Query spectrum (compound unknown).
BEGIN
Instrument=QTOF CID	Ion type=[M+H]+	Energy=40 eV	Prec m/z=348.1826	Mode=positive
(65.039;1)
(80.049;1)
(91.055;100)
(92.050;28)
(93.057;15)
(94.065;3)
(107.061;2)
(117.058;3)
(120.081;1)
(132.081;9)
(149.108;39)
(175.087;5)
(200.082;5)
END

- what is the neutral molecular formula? C20H21N5O
- In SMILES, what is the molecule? O=C(Nc1ccn(Cc2ccccc2)n1)N(Cc1ccccn1)C1CC1
